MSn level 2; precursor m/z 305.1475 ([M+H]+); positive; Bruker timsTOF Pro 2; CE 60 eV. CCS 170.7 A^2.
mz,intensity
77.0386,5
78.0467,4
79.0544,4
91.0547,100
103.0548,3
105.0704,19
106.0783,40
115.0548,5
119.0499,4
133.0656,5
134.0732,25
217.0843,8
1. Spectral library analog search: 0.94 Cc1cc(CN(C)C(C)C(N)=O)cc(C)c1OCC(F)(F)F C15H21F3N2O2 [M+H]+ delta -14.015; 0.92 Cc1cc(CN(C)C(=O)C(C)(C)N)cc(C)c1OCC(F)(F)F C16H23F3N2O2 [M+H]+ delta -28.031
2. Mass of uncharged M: 304.1399
3. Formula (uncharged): C14H19F3N2O2
4. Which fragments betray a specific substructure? 91.0547 = benzyl/tropylium; 77.0386 = phenyl
5. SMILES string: NC(=O)CN(C)Cc1cc(C)c(OCC(F)(F)F)c(C)c1
